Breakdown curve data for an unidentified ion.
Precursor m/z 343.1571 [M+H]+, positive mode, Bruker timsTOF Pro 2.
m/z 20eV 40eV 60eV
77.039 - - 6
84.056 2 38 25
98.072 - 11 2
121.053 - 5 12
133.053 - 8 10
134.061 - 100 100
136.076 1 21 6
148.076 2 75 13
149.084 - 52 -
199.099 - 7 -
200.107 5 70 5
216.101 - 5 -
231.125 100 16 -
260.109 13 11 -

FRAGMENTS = 260.109 C15H15FNO2+; 200.107 C13H14NO+; 136.076 C8H10NO+; 98.072 C4H8N3+; 84.056 C3H6N3+
FORMULA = C18H19FN4O2
SMILES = COc1ccc(COc2cccc(F)c2)cc1NCc1ncnn1C
NAME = 5-[(3-fluorophenoxy)methyl]-2-methoxy-N-[(1-methyl-1H-1,2,4-triazol-5-yl)methyl]aniline
